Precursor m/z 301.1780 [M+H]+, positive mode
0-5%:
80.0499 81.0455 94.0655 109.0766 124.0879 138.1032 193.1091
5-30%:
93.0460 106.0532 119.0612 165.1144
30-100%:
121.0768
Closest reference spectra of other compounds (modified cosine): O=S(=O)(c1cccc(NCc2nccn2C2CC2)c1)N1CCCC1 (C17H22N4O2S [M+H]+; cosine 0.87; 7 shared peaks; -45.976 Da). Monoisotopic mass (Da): 300.1699. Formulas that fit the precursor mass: C7H22ClFN10 (+1.9 ppm), C15H20N6O (+2.9 ppm), C19H24O3 (-6.1 ppm); 22 CHNOPSFCl formulas within 10 ppm. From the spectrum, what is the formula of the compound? C15H20N6O. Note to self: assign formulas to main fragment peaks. 165.1144 C8H13N4+, 121.0768 C7H9N2+, 119.0612 C7H7N2+, 106.0532 C6H6N2+, 93.0460 C5H5N2+. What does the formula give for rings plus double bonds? 9. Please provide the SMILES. Cn1cc(N2CCN(Cc3nccn3C3CC3)CC2=O)cn1. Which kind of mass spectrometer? Bruker timsTOF Pro 2. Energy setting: 40 eV. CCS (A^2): 172.0.
